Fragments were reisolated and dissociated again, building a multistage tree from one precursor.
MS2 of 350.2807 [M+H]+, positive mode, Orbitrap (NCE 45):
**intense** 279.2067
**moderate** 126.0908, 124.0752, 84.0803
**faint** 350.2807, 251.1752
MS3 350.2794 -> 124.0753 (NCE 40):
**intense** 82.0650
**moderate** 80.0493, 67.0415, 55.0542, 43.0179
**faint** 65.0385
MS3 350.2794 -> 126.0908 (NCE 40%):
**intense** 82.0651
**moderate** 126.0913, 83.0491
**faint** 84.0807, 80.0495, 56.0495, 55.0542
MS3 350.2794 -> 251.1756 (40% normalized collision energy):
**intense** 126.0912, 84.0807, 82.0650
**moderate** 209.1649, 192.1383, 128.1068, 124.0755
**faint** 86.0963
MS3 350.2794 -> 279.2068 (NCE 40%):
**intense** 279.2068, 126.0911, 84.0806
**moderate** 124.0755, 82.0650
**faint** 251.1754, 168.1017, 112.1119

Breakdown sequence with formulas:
C20H36N3O2+ -(C13H26N2O)-> C7H10NO+
C20H36N3O2+ -(C13H24N2O)-> C7H12NO+
C20H36N3O2+ -(C6H13N)-> C14H23N2O2+
C20H36N3O2+ -(C4H9N)-> C16H27N2O2+
formula	C20H35N3O2
name	2-(1-ACETYLPIPERIDIN-4-YL)-1-{2-[2-(PYRROLIDIN-1-YL)ETHYL]PIPERIDIN-1-YL}ETHAN-1-ONE
smiles	N1(C(C)=O)CCC(CC(=O)N2CCCCC2CCN2CCCC2)CC1
